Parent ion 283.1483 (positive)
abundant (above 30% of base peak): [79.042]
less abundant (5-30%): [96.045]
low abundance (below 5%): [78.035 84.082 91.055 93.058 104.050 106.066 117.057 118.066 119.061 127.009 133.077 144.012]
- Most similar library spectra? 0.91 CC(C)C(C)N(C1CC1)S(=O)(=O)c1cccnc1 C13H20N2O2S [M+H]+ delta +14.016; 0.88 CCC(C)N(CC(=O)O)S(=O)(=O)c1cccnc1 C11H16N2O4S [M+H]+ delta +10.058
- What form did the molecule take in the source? [M+H]+
- What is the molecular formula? C14H22N2O2S
- Unsaturation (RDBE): 5
- Predicted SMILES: CC(C)(C)CCN(C1CC1)S(=O)(=O)c1cccnc1
- Instrument: Bruker timsTOF Pro 2
- CE: 60 eV
- Collision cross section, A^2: 171.8
